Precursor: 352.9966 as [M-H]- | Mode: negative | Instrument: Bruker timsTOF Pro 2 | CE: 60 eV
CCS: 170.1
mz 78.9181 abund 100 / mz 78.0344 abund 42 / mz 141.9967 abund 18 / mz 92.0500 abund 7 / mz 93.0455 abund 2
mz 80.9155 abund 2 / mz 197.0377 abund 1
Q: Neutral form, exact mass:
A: 354.0038
Q: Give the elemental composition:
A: C14H15BrN2O2S
Q: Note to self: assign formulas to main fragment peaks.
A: 141.9967 C5H4NO2S-, 78.9181 Br-, 78.0344 C5H4N-
Q: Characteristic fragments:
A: 78.9181 = bromide
Q: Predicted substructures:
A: sulfonamide; benzene ring; pyridine; aryl bromide
Q: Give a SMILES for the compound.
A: CC(C)(NS(=O)(=O)c1cccnc1)c1ccc(Br)cc1
